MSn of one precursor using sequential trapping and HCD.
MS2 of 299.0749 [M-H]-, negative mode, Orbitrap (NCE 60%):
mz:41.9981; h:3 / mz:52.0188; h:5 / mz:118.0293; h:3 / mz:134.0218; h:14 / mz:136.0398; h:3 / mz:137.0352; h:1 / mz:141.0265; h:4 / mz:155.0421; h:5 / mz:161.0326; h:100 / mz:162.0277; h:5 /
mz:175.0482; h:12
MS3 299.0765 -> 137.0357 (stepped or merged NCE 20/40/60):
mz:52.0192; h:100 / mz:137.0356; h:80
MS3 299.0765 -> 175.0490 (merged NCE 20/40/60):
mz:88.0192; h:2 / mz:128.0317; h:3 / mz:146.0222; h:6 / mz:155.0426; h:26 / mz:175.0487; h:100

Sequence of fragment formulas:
C12H10F3N4O2- -(C6H5F3N2)-> C6H5N2O2-
C12H10F3N4O2- -(C5H4N2O2)-> C7H6F3N2-
{"formula": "C12H11F3N4O2", "smiles": "FC(F)(F)c1ccnc(NC(=O)C(=O)N(C)CCC#N)c1"}
